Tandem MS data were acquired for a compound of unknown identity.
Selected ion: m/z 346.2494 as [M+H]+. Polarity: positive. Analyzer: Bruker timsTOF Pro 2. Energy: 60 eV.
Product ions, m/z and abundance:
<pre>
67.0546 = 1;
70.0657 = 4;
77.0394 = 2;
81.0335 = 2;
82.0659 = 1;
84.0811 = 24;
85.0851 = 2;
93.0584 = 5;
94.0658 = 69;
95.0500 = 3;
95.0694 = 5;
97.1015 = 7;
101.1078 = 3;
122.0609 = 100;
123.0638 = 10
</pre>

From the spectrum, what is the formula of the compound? C20H31N3O2. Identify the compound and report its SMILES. C1CN(Cc2nc(C)ccc2O)CCC1NC(=O)CC1CCCCC1.
